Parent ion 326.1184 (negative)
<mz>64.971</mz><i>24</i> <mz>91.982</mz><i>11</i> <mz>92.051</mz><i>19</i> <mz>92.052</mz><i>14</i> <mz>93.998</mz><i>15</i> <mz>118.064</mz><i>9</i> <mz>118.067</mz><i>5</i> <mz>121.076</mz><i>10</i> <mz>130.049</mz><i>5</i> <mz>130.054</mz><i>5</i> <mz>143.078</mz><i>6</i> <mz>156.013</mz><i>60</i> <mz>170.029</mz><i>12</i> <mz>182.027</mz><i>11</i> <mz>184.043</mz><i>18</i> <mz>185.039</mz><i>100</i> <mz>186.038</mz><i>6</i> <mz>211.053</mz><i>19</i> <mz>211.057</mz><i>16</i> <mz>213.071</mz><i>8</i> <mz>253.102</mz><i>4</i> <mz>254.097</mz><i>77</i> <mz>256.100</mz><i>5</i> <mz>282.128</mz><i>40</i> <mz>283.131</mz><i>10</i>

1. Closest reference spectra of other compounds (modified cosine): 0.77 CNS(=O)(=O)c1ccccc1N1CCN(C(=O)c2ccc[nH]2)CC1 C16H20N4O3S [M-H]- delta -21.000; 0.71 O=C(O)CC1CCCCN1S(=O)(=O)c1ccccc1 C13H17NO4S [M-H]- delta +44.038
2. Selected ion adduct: [M-H]-
3. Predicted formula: C14H21N3O4S
4. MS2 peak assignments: 282.128 C13H20N3O2S-; 254.097 C11H16N3O2S-; 211.053 C9H11N2O2S-; 185.039 C7H9N2O2S-; 184.043 C8H10NO2S-; 156.013 C6H6NO2S-; 92.051 C6H6N-; 64.971 HO2S-
5. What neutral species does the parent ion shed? CO2 (carbon dioxide) to 282.128
6. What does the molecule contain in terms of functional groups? carboxylic acid; tertiary amine; aniline nitrogen; sulfonamide; benzene ring; piperazine
7. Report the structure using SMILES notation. CNS(=O)(=O)c1ccccc1N1CCN(C(C)C(=O)O)CC1
8. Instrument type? Bruker timsTOF Pro 2
9. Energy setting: 40 eV
10. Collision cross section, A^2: 171.7
